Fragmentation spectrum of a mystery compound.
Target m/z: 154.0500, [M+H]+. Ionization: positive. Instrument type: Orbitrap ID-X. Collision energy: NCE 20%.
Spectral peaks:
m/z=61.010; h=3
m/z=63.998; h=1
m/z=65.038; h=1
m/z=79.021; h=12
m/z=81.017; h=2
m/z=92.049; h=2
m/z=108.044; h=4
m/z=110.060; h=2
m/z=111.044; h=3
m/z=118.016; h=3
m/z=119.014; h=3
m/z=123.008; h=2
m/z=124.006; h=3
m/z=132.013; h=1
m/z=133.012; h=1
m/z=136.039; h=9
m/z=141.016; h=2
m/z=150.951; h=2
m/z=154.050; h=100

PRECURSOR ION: C7H8NO3+
FRAGMENTS: 136.039 C7H6NO2+, 111.044 C6H7O2+, 108.044 C6H6NO+
FORMULA: C7H7NO3
CLASS: Benzene and substituted derivatives / Benzoic acids and derivatives
NAME: 3-Amino-4-hydroxybenzoic acid
SMILES: Nc1cc(C(=O)O)ccc1O
REPORTED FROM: Streptomyces griseus
